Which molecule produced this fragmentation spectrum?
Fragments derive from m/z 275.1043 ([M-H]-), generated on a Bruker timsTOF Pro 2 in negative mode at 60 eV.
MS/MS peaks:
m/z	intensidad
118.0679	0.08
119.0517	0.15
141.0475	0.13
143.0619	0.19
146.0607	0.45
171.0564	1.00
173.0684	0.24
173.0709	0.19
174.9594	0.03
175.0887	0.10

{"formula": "C14H16N2O4", "groups": "carboxylic acid; amide; benzene ring", "smiles": "CCC(=O)N1CCc2cc(C(=O)NCC(=O)O)ccc21", "name": "2-[(1-propanoyl-2,3-dihydro-1H-indol-5-yl)formamido]acetic acid"}
